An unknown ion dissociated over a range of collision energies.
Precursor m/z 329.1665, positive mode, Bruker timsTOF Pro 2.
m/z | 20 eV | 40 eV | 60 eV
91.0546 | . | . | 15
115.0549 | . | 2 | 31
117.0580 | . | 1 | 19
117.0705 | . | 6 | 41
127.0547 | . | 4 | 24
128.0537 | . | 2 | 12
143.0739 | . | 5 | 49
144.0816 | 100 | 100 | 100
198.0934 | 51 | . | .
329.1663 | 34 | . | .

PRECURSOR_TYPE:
[M+H]+
What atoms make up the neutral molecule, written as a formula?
C19H21FN2O2
SMILES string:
OC(CNCCc1c[nH]c2ccccc12)COc1ccc(F)cc1
